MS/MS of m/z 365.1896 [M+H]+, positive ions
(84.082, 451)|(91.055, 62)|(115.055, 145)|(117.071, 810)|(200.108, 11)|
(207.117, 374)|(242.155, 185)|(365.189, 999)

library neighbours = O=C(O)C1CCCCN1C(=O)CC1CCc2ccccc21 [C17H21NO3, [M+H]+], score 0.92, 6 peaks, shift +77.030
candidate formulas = C17H22F2N6O (0.0 ppm), C19H28N2O3S (+0.7 ppm), C24H25FO2 (-4.2 ppm); 59 CHNOPSFCl formulas within 10 ppm
formula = C19H28N2O3S
fragments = 242.155 C16H20NO+, 117.071 C9H9+, 115.055 C9H7+, 91.055 C7H7+, 84.082 C5H10N+
diagnostic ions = 91.055 = benzyl/tropylium; 84.082 = tetrahydropyridinium (piperidine type)
smiles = CCN(C1CCN(C(=O)CC2CCc3ccccc32)CC1)S(C)(=O)=O
instrument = Bruker timsTOF Pro 2
collision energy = 20/40/60 eV combined
ccs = 185.4
